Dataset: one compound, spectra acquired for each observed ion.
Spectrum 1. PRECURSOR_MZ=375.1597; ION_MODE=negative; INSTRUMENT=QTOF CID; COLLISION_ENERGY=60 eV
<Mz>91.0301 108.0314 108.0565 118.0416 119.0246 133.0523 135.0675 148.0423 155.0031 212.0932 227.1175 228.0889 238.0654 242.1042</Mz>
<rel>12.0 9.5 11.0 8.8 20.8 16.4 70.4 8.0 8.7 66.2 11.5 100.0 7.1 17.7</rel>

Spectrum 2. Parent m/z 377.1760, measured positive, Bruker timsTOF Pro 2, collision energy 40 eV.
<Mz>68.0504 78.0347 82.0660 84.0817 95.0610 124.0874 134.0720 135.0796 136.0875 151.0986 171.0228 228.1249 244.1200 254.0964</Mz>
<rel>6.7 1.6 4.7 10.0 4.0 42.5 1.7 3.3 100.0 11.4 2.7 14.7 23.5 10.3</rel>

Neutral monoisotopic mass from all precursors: 376.1670 from 375.1597 as [M-H]-, 376.1687 from 377.1760 as [M+H]+.
FORMULA	C17H24N6O2S
FRAGMENTS	from the [M+H]+ precursor, 254.0964 C11H16N3O2S+; 228.1249 C12H14N5+; 151.0986 C7H11N4+; 136.0875 C7H10N3+; 124.0874 C6H10N3+
SMILES	Cn1c(CNc2ccc(S(=O)(=O)N3CCCCC3)cn2)nnc1C1CC1
